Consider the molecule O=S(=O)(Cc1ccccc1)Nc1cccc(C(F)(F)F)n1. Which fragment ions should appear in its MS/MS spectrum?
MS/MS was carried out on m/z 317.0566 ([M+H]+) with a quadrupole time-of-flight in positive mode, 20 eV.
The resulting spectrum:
91.0546 999
175.0483 107
253.0950 350
317.0560 22
